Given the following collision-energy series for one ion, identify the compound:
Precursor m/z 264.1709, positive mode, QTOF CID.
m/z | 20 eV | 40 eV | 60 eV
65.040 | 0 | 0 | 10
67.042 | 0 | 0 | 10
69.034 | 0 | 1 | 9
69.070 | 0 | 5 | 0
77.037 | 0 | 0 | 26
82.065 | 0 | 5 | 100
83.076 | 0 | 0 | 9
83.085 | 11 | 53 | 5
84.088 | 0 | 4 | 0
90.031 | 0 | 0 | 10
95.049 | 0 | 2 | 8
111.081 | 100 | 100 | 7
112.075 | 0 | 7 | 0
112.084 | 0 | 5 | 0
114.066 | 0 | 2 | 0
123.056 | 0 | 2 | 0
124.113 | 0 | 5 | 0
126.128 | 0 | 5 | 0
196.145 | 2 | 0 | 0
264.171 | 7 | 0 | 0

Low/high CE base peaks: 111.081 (C7H11O+) / 82.065 (C5H8N+).
Q: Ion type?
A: [M+H]+
Q: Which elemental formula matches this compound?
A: C14H21N3O2
Q: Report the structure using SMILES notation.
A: CCCC1(C(=O)N(C)Cc2noc(C3CC3)n2)CC1
